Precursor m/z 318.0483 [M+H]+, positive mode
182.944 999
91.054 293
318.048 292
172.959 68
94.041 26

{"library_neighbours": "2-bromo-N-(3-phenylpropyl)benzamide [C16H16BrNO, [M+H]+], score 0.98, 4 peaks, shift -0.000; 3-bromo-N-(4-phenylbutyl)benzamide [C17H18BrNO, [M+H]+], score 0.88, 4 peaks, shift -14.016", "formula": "C16H16BrNO", "precursor_ion": "C16H17BrNO+", "fragments": "182.944 C7H4BrO+, 91.054 C7H7+", "diagnostic_ions": "91.054 = benzyl/tropylium", "smiles": "O=C(NCCCc1ccccc1)c1ccc(Br)cc1", "name": "4-bromo-N-(3-phenylpropyl)benzamide", "instrument": "Orbitrap ID-X", "collision_energy": "merged NCE 20/30/60"}
